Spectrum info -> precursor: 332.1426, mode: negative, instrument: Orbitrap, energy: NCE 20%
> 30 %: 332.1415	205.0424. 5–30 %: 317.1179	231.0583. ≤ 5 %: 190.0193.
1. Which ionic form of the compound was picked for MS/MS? [M-H]-
2. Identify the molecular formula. C17H23N3O2S
3. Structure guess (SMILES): COc1ccc(-c2cnc(SCCNC(=O)C(C)(C)C)[nH]2)cc1
